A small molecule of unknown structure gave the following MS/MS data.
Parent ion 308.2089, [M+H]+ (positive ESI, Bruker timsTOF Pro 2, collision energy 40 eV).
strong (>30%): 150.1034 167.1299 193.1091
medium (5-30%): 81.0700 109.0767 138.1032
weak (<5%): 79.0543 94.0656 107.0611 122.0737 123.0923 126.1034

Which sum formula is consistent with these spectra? C15H25N5O2
Write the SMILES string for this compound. C1CCCC1(CO)NC(=O)NCc1cc(C)nc(N(C)C)n1
